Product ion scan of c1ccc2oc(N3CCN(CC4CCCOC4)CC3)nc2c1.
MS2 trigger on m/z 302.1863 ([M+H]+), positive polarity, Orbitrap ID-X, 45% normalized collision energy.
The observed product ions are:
[57.0334,14.1] / [58.0650,14.9] / [80.0493,14.0] / [81.0697,28.2] / [82.0649,83.5] / [84.0806,91.2] / [135.0551,24.1] / [142.1225,60.9] / [161.0708,100.0] / [216.1130,60.9] / [302.1860,81.2]
